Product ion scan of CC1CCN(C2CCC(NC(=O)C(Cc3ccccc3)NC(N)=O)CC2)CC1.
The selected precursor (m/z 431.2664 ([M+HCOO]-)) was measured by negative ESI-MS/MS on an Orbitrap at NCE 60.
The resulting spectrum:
41.998	58	CNO-
44.998	999
91.055	57	C7H7-
250.192	88	C14H24N3O-
325.228	71	C21H29N2O-
